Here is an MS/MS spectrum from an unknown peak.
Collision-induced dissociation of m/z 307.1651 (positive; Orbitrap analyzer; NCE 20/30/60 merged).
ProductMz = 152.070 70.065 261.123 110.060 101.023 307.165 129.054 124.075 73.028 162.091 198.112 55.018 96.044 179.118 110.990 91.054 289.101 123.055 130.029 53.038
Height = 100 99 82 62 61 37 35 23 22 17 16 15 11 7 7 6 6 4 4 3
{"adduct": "[M+H]+", "formula": "C16H22N2O4", "smiles": "CCOC(=O)CCC(=O)N1CCC(Oc2ccc(C)cn2)C1"}
